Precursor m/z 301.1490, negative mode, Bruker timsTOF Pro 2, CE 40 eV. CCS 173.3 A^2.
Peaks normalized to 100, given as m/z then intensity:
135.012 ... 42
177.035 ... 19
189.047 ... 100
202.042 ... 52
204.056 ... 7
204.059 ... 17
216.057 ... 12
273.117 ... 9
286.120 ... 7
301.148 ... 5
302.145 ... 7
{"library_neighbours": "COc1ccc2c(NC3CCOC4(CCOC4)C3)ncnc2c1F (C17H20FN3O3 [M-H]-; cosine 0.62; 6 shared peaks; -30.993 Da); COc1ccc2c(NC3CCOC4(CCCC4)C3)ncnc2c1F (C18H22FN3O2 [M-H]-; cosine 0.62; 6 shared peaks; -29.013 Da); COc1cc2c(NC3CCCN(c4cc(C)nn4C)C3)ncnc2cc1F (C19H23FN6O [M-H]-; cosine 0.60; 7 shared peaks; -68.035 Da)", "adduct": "[M-H]-", "neutral_mass": "302.1543", "formula": "C16H19FN4O", "fragments": "273.117 C14H14FN4O-; 216.057 C11H7FN3O-; 204.059 C10H7FN3O-; 202.042 C10H5FN3O-; 189.047 C10H6FN2O-", "neutral_losses": "C2H4 (ethylene) to 273.117", "rdbe": "9", "smiles": "COc1ccc2c(NC3CCNC34CCC4)ncnc2c1F", "name": "N-{5-azaspiro[3.4]octan-8-yl}-8-fluoro-7-methoxyquinazolin-4-amine"}
